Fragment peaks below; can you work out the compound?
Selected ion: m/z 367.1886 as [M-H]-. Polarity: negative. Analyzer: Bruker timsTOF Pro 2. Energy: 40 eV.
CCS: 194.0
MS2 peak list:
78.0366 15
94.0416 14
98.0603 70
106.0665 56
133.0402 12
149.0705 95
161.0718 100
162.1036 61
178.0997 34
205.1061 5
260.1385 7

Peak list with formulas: 162.1036 C9H12N3-; 161.0718 C9H9N2O-; 149.0705 C8H9N2O-; 106.0665 C7H8N-; 98.0603 C5H8NO-
Determine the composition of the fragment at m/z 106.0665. C7H8N-
Anyone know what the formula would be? C19H24N6O2
Structure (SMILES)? O=C(CCNC(=O)C1CCCN(c2ncccn2)C1)NCc1cccnc1
Putative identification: N-[(pyridin-3-yl)methyl]-3-{[1-(pyrimidin-2-yl)piperidin-3-yl]formamido}propanamide
